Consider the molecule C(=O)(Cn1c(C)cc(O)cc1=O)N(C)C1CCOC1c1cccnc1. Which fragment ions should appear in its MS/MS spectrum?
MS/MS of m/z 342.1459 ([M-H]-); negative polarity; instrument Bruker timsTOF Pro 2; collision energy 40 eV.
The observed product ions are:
92.050 6
96.045 5
108.046 4
120.045 17
120.059 4
136.040 82
164.036 100
CCS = 177.9
